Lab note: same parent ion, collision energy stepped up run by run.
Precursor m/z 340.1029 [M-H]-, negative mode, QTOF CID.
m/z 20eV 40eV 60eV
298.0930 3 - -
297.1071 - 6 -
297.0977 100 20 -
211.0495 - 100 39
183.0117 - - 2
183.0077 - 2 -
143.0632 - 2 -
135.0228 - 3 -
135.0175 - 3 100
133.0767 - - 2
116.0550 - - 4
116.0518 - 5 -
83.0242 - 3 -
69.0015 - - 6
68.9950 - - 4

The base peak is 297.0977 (C13H12F3N4O-) when the collision energy is low and 135.0175 (C4H2F3N2-) when it is high.
1. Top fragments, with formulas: 297.0977 C13H12F3N4O-; 211.0495 C10H6F3N2-; 135.0175 C4H2F3N2-
2. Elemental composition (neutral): C14H14F3N5O2
3. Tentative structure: NC(=O)NCC(=O)NCc1ccc(-n2ccc(C(F)(F)F)n2)cc1
